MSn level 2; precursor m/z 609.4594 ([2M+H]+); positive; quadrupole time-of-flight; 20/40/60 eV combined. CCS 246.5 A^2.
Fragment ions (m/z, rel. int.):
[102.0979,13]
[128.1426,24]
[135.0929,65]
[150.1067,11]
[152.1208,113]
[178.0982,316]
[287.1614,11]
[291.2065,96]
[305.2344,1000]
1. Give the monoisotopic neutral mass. 304.2263
2. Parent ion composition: C34H57N8O2+
3. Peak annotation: 305.2344 C17H29N4O+, 178.0982 C9H12N3O+, 135.0929 C8H11N2+
4. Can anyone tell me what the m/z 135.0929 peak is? C8H11N2+
5. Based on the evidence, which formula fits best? C17H28N4O
6. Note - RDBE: 6
7. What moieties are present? urea; piperidine; pyrazole
8. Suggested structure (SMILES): CC1CCCCC1CNC(=O)N1CCC(c2ccn[nH]2)CC1
